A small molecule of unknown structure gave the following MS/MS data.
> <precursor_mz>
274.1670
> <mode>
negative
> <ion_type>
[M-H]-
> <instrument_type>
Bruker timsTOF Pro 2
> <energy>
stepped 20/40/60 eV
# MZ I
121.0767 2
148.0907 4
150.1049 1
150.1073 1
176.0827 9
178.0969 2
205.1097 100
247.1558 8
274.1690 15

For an [M-H]- ion, the uncharged species has mass 274.1670 + 1.0073 = 275.1743 Da.
Filtering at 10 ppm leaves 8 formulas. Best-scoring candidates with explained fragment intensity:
C14H29NS2 +0.5 ppm, 85%
C14H21N5O -1.2 ppm, 99%
C9H21F4N5 +3.5 ppm, 93%
C12H26N3O2P -7.2 ppm, 90%
C13H26ClN3O -7.9 ppm, 90%
Result: C14H21N5O explains the most MS/MS signal at -1.2 ppm, RDBE 7.
Working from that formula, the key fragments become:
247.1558 C13H19N4O-, loss of hydrogen cyanide (CHN)
205.1097 C10H13N4O-, loss of C4H7N
176.0827 C9H10N3O-, loss of C5H10N2
The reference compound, CC(C)(C#N)CNC(=O)NCC1CCc2nccn2C1, has the formula C14H21N5O.
